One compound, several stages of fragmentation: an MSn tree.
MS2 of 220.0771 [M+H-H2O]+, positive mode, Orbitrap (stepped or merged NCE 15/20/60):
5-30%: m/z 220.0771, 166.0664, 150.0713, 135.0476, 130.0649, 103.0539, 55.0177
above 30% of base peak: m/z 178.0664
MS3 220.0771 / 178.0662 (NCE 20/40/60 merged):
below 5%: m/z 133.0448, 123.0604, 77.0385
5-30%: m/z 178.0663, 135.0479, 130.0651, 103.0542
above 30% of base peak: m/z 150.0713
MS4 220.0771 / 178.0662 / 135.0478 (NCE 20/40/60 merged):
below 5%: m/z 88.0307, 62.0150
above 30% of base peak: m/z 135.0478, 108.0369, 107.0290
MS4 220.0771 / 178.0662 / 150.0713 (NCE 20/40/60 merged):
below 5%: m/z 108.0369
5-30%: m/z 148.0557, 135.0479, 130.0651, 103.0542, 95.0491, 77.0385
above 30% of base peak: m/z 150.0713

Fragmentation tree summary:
C12H11FNO2+, minus C2H2O gives C10H9FNO+, minus C2H3O gives C8H6FN+
C12H11FNO2+, minus C2H2O gives C10H9FNO+, minus CO gives C9H9FN+
- Suggest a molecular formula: C12H12FNO3
- Write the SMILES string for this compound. O=C(O)CCN1C(=O)CCc2cc(F)ccc21
